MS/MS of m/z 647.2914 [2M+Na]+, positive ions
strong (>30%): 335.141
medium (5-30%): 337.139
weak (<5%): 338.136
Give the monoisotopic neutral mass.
312.1508
Which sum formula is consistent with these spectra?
C15H24N2O3S
Instrument:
Bruker timsTOF Pro 2
Which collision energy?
20 eV
CCS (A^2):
241.3
